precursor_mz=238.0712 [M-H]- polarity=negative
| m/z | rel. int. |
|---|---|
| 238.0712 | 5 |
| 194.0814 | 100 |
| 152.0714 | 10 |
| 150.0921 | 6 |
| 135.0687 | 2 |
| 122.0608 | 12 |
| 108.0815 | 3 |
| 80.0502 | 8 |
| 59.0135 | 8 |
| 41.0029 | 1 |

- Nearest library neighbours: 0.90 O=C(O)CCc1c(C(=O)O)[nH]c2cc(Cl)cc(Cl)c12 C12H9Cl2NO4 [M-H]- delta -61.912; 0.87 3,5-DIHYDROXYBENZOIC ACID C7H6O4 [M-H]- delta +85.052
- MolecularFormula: C11H13NO5
- Proposed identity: 3-[5-acetyl-4-(carboxymethyl)-1H-pyrrol-3-yl]propanoic acid
- What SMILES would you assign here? CC(=O)c1[nH]cc(CCC(=O)O)c1CC(=O)O
- Instrument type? Orbitrap ID-X
- Energy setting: merged NCE 15/20/60
